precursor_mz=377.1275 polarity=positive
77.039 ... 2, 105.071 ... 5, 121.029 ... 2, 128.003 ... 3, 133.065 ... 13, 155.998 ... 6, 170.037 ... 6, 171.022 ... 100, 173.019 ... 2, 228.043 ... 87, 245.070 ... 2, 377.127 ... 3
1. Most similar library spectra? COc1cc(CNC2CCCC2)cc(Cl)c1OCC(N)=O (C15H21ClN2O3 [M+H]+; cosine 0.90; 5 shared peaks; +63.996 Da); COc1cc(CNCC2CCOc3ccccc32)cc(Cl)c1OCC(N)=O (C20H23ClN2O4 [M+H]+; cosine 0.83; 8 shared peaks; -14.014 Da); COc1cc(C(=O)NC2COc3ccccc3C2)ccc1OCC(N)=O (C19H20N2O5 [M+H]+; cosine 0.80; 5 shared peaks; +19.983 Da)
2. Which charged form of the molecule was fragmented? [M+H]+
3. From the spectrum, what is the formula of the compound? C19H21ClN2O4
4. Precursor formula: C19H22ClN2O4+
5. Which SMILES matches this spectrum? COc1cc(CNC2c3ccccc3CC2O)cc(Cl)c1OCC(N)=O
6. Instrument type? Bruker timsTOF Pro 2
7. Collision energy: 20/40/60 eV combined
8. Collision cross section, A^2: 184.3
